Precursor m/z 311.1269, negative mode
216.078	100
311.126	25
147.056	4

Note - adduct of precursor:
[M-H]-
Formula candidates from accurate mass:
C15H16N6O2 (+2.3 ppm), C11H21FN2O7 (+2.9 ppm), C14H21ClN4O2 (-3.6 ppm), C12H22F2N2O3S (+7.2 ppm); 42 CHNOPSFCl formulas within 10 ppm
What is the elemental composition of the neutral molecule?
C15H16N6O2
Canonical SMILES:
Cc1ccc(-c2cc(C(=O)N3CCn4c(C)nnc4C3)[nH]n2)o1
Which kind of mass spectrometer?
Bruker timsTOF Pro 2
Collision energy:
20 eV
CCS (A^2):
182.4
